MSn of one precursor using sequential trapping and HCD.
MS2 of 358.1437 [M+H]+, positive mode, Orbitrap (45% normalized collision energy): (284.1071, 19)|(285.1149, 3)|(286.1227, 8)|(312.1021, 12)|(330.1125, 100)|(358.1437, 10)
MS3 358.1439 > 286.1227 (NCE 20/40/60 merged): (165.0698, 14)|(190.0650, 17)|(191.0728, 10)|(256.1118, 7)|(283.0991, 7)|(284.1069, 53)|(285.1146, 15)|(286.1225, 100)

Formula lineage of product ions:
C23H20NO3+ -(C3H4O2)-> C20H16NO+
formula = C23H19NO3
smiles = CCOC(=O)Cc1cc(-c2ccccc2O)nc2ccc3ccccc3c12
